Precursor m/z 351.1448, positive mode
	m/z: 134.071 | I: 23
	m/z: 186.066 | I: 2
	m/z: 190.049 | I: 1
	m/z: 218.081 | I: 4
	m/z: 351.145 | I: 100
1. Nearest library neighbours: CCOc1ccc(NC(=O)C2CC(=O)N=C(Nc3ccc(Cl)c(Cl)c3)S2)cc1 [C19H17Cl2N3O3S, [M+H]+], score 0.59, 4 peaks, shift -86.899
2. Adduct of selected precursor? [M+H]+
3. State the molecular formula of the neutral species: C19H18N4O3
4. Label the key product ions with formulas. 218.081 C12H12NO3+, 134.071 C7H8N3+
5. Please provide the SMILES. CCOc1ccccc1NC(=O)C1CC(=O)n2c(nc3ccccc32)N1
6. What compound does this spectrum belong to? N-(2-ethoxyphenyl)-4-oxo-1,2,3,4-tetrahydropyrimido[1,2-a]benzimidazole-2-carboxamide
7. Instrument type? Orbitrap ID-X
8. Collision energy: NCE 15
